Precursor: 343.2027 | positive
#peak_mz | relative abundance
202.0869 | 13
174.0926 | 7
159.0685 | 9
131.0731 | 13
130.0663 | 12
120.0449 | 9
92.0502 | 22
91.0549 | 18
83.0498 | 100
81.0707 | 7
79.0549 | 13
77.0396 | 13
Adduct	[M+H]+
Neutral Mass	342.1943
Formula	C20H26N2O3
Fragments	92.0502 C6H6N+, 91.0549 C7H7+, 83.0498 C5H7O+
Smiles	CC1CC1C(=O)Nc1cccc(C(=O)NC2(C)CCOC2C2CC2)c1
Name	N-(2-cyclopropyl-3-methyloxolan-3-yl)-3-(2-methylcyclopropaneamido)benzamide
Instrument	Bruker timsTOF Pro 2
Collision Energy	60 eV
Ccs	191.6
